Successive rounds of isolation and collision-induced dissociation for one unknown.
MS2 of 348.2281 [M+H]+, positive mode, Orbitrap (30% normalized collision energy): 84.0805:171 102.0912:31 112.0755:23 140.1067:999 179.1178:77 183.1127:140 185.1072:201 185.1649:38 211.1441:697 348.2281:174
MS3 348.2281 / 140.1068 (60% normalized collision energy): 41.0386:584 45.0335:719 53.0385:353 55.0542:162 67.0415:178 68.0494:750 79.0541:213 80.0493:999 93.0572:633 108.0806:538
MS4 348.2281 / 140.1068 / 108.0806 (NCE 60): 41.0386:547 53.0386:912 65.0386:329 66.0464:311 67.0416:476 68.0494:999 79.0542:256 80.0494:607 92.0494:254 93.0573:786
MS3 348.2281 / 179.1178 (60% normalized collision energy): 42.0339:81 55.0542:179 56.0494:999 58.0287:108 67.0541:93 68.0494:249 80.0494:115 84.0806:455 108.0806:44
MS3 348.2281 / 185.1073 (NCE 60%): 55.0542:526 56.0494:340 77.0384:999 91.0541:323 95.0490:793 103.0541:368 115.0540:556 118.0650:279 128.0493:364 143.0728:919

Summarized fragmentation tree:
C19H30N3O3+, minus C11H16N2O2 gives C8H14NO+, minus CH4O gives C7H10N+
C19H30N3O3+, minus C9H15NO2 gives C10H15N2O+
C19H30N3O3+, minus C7H17NO3 gives C12H13N2+
State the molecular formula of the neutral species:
C19H29N3O3
Which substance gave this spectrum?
N-(2-ethoxyphenyl)-4-(3-methoxypyrrolidin-1-yl)piperidine-1-carboxamide
Proposed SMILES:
CCOc1ccccc1NC(=O)N1CCC(N2CCC(OC)C2)CC1
